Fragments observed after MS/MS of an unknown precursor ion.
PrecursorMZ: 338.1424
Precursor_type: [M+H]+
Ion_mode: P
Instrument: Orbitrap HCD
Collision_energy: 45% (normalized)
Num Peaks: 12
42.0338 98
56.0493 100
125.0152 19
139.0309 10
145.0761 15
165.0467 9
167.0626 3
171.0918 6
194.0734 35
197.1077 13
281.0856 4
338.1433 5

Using [M+H]+, the arithmetic 338.1424 - 1.0073 gives 337.1351 Da for M.
For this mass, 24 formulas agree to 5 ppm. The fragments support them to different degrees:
C15H17F2N5O2 +0.3 ppm, 100%
C16H21FN3O2P -1.2 ppm, 100%
C20H20ClN3 +1.6 ppm, 100%
Result: C20H20ClN3 (+1.6 ppm, RDBE 12). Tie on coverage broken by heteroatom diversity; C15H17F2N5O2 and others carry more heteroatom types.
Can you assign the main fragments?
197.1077 C13H13N2+, loss of C7H8ClN
194.0734 C11H13ClN+, loss of C9H8N2
145.0761 C9H9N2+, loss of C11H12ClN
139.0309 C8H8Cl+, loss of C12H13N3
125.0152 C7H6Cl+, loss of C13H15N3; chlorobenzyl
56.0493 C3H6N+, loss of C17H15ClN2
42.0338 C2H4N+, loss of C18H17ClN2
Pieces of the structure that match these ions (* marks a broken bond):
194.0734 *C1(c2ccc(Cl)cc2)CCNCC1
145.0761 *c1ccc(-c2cn[nH]c2)cc1
What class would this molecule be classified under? Diphenylmethanes
Structure: n1cc(-c2ccc(C3(c4ccc(Cl)cc4)CCNCC3)cc2)c[nH]1 (C20H20ClN3).
